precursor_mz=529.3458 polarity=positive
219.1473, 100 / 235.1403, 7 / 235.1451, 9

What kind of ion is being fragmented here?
[2M+Na]+
From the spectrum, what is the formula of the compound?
C13H23N3O2
Contained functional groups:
amide
Elucidated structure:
CCCCN(CCCC)C(=O)Cc1nonc1C
Which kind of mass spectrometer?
Bruker timsTOF Pro 2
Energy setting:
60 eV
CCS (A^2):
239.3
